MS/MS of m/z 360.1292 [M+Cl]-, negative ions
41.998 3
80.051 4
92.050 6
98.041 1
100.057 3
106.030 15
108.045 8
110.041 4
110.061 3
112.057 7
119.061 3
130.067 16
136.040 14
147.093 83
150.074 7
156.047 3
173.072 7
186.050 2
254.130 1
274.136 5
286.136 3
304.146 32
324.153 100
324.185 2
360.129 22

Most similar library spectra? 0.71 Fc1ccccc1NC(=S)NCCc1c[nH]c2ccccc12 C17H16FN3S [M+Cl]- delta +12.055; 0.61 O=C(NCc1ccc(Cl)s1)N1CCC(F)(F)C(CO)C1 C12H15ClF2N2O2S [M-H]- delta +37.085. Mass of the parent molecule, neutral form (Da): 325.1602. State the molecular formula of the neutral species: C16H21F2N3O2. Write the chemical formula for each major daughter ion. 324.153 C16H20F2N3O2-; 304.146 C16H19FN3O2-; 173.072 C10H9N2O-; 150.074 C6H10F2NO-; 147.093 C9H11N2-; 136.040 C7H6NO2-; 130.067 C6H9FNO-; 108.045 C6H6NO-. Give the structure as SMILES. O=C(Nc1cnc2c(c1)CCCC2)N1CCC(F)(F)C(CO)C1. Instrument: Orbitrap ID-X, MSn scans merged into one pseudo-MS2. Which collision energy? stepped or merged NCE 15/20/40/60.
